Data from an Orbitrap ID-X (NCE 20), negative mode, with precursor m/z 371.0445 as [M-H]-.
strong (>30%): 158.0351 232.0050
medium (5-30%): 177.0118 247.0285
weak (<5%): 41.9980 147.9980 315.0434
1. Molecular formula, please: C16H12N4O5S
2. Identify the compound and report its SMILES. o1c(CSc2n[nH]c(=O)c3cc(-c4ccco4)nn23)ccc1C(=O)OC
3. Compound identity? METHYL 5-({[2-(FURAN-2-YL)-4-OXO-4H,5H-PYRAZOLO[1,5-D][1,2,4]TRIAZIN-7-YL]SULFANYL}METHYL)FURAN-2-CARBOXYLATE
